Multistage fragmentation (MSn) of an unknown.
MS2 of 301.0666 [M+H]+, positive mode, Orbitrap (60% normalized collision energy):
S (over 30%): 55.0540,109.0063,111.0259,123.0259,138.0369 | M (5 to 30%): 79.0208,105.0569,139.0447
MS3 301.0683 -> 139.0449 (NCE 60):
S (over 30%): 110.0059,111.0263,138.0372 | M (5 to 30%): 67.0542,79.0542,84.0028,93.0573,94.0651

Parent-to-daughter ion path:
C12H17N2O3S2+ -(C5H8NO3S)-> C7H9NS+
1. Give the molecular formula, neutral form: C12H16N2O3S2
2. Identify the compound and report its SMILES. O=C(CC1CC1)NS(=O)(=O)N1CCc2sccc2C1
